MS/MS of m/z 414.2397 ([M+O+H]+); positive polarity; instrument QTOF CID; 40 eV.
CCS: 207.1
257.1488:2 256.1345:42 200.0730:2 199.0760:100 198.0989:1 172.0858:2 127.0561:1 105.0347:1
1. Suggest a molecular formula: C23H31N3O3
2. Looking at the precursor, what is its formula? C23H32N3O4+
3. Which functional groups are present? amide; tertiary amine; benzene ring; pyrrolidine; furan
4. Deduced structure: Cc1oc(-c2ccccc2)c(C(=O)NCCCN2CCCC2C(=O)N(C)C)c1C
